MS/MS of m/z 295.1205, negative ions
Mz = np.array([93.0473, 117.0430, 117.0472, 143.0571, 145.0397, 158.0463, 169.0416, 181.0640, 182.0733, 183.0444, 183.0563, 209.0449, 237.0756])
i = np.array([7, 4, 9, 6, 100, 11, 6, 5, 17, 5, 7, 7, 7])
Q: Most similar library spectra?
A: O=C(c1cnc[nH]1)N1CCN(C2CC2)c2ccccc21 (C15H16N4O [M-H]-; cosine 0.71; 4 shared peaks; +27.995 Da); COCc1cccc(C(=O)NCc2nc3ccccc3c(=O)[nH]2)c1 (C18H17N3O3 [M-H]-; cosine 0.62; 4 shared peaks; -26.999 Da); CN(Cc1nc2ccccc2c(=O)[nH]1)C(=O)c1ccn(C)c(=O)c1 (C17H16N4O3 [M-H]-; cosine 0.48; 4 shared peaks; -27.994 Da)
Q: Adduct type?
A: [M-H]-
Q: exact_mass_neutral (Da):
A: 296.1273
Q: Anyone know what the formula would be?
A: C16H16N4O2
Q: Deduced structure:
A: Cc1cnc(C(=O)Nc2ccccc2C(=O)NC2CC2)cn1
Q: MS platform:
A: Bruker timsTOF Pro 2
Q: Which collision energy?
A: 60 eV
Q: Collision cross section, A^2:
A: 170.4
